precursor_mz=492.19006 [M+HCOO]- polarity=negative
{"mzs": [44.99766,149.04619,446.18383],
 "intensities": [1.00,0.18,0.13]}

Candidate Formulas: C16H27ClFN9O3 (+2.0 ppm), C24H25N5O4 (+2.7 ppm), C16H35ClFN5O2S2 (+3.1 ppm), C13H33N7O6S2 (-3.4 ppm); 75 CHNOPSFCl formulas within 5 ppm
Formula: C24H25N5O4
Rdbe: 15
Groups: amide; alcohol; methoxy; benzene ring; pyrazole; pyrimidine
Smiles: COc1cccc(C(O)CN(Cc2ccccc2)C(=O)Cn2cnc3c(cnn3C)c2=O)c1
Instrument: Orbitrap ID-X
Collision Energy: NCE 15%
